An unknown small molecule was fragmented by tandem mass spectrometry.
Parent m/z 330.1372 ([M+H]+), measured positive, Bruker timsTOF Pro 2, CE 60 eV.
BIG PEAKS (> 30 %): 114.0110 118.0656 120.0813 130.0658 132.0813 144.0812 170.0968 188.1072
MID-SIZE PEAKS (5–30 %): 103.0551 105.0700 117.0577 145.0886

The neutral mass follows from [M+H]+ as 330.1372 - 1.0073 = 329.1299 Da.
44 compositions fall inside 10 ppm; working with C18H20ClN3O (+1.3 ppm; RDBE 10).
Explaining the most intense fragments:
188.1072 C12H14NO+, loss of C6H7ClN2
170.0968 C12H12N+, loss of C6H9ClN2O
144.0812 C10H10N+, loss of C8H11ClN2O
132.0813 C9H10N+, loss of C9H11ClN2O
130.0658 C9H8N+, loss of C9H13ClN2O
120.0813 C8H10N+, loss of C10H11ClN2O
118.0656 C8H8N+, loss of C10H13ClN2O
117.0577 C8H7N+, loss of C10H14ClN2O
114.0110 C5H5ClN+, loss of C13H16N2O
Possible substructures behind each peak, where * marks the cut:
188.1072 *C(C)c1cccc(N2CCCC2=O)c1
132.0813 *CNC(C)c1cccc(*)c1
130.0658 *CNC(C)c1cccc(*)c1
120.0813 *NC(C)c1cccc(*)c1
These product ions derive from C(NC(C)c1cccc(N2CCCC2=O)c1)c1ccncc1Cl, molecular formula C18H20ClN3O.
